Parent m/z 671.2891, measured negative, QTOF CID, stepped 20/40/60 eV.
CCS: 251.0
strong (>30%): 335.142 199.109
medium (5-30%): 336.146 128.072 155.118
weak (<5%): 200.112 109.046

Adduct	[2M-H]-
Formula	C17H21FN2O4
Smiles	CN(CC(=O)N1CCCC(C(=O)O)C1)C(=O)Cc1ccccc1F
